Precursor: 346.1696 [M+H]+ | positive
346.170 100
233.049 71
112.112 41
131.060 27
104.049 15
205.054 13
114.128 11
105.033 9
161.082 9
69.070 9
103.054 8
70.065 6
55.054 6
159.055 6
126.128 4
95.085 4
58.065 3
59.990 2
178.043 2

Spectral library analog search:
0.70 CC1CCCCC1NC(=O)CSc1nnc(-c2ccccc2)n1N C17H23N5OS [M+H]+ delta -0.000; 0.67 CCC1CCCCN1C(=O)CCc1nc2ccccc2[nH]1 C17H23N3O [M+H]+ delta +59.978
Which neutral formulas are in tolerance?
C17H23N5OS (0.0 ppm), C17H29ClNO2P (-0.3 ppm), C11H26Cl2FN7 (+3.6 ppm), C12H23F4N5S (+3.7 ppm), C16H27NO5S (+3.9 ppm); 25 CHNOPSFCl formulas within 5 ppm
What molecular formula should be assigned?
C17H23N5OS
Fragment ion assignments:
233.049 C10H9N4OS+; 112.112 C7H14N+; 104.049 C7H6N+
Translate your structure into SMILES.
CC1CCCC(C)N1C(=O)CSc1nnc(-c2ccccc2)n1N
Instrument:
Orbitrap ID-X
Energy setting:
stepped or merged NCE 20/45/60
